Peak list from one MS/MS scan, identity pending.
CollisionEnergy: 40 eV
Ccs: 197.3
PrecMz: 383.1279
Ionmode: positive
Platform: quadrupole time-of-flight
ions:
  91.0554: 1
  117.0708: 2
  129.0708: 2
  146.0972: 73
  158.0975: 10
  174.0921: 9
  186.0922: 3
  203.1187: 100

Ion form [M+H]+; neutral M computed as 383.1279 - 1.0073 = 382.1206.
Mass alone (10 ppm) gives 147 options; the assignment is C20H19ClN4O2, error +2.5 ppm, RDBE 13.
Subformula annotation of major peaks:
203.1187 C12H15N2O+, loss of C8H5ClN2O
174.0921 C11H12NO+, loss of C9H8ClN3O
158.0975 C11H12N+, loss of C9H8ClN3O2
146.0972 C10H12N+, loss of C10H8ClN3O2
Verdict: 1-{[5-(3-chlorophenyl)-1,3,4-oxadiazol-2-yl]methyl}-3-phenylpyrrolidine-3-carboxamide, formula C20H19ClN4O2, SMILES NC(=O)C1(c2ccccc2)CCN(Cc2nnc(-c3cccc(Cl)c3)o2)C1.
